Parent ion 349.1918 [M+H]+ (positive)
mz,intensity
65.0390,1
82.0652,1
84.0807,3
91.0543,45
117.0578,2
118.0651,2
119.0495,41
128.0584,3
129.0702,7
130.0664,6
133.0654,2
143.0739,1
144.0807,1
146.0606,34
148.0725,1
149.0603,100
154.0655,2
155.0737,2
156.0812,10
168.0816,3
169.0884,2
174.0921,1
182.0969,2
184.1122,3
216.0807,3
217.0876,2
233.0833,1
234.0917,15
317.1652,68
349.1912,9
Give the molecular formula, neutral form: C22H24N2O2
Deduced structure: COCc1ccccc1C(=O)N1CCC(c2cc3ccccc3[nH]2)CC1
Substance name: 2-{1-[2-(methoxymethyl)benzoyl]piperidin-4-yl}-1H-indole
Which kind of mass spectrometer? Bruker timsTOF Pro 2
Collision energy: stepped 20/40/60 eV
Collision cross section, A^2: 184.3
